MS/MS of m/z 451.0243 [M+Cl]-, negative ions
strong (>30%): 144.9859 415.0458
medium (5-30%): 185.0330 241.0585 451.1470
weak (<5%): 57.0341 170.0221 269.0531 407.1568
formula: C18H13ClF4N2O3
smiles: CC(O)(COc1ccc(Cl)c(F)c1)C(=O)Nc1ccc(C#N)c(C(F)(F)F)c1
name: S-23
instrument: Orbitrap ID-X
collision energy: stepped or merged NCE 15/20/60
